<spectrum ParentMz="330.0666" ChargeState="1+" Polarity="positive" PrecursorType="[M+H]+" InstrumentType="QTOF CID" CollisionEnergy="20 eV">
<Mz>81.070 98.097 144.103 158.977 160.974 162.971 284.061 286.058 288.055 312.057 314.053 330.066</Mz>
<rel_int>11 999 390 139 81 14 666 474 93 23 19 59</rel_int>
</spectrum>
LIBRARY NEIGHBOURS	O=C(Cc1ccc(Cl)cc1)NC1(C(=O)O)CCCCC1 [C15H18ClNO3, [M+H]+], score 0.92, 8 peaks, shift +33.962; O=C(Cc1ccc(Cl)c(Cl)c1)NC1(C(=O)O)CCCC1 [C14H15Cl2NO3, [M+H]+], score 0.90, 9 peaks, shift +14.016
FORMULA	C15H17Cl2NO3
FRAGMENTS	284.061 C14H16Cl2NO+; 158.977 C7H5Cl2+; 144.103 C7H14NO2+; 98.097 C6H12N+
GROUPS	carboxylic acid; amide; benzene ring; aryl chloride
SMILES	O=C(Cc1c(Cl)cccc1Cl)NC1(C(=O)O)CCCCC1
